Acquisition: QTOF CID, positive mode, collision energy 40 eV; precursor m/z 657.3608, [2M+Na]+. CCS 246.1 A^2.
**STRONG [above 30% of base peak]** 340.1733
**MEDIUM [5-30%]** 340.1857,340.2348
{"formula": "C16H23N5O2"}
